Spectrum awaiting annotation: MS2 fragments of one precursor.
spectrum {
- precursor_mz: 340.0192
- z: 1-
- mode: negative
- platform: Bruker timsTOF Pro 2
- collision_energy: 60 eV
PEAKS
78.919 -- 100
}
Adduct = [M-H]-
Neutral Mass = 341.0263
Precursor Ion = C14H15BrNO4-
Fragments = 78.919 Br-
Diagnostic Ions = 78.919 = bromide
Formula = C14H16BrNO4
Rdbe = 7
Groups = carboxylic acid, amide, methoxy, benzene ring, pyrrolidine, aryl bromide
Smiles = COCC1(C(=O)O)CCCN1C(=O)c1cccc(Br)c1
